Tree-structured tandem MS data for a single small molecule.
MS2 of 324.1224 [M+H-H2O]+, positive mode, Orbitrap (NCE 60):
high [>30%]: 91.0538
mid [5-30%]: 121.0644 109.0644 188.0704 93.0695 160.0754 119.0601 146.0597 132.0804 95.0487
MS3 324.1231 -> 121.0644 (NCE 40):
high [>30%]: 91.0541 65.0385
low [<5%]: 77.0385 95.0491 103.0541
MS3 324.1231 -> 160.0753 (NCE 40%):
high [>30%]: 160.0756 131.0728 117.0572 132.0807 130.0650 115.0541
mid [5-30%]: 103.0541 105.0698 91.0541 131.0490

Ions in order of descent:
C19H18NO4+ -(C11H9NO3)-> C8H9O+
C19H18NO4+ -(C9H8O3)-> C10H10NO+
Question: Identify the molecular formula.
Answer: C19H19NO5
Question: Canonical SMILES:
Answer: Cc1ccccc1OCC(=O)NCC(O)(c1ccoc1)c1ccco1
Question: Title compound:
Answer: N-[2-(furan-2-yl)-2-(furan-3-yl)-2-hydroxyethyl]-2-(2-methylphenoxy)acetamide
